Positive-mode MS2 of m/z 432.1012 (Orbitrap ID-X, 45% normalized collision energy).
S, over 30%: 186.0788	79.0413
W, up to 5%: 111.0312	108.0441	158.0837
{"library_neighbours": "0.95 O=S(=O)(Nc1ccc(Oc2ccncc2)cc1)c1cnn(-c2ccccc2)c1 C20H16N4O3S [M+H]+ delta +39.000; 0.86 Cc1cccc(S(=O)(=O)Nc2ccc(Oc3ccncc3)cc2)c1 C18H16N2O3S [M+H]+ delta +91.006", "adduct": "[M+H]+", "formula": "C23H17N3O4S", "precursor_ion": "C23H18N3O4S+", "rdbe": "17", "smiles": "c1(Oc2ccncc2)ccc(NS(=O)(=O)c2ccc3c4c(cccc24)C(=O)N3C)cc1"}
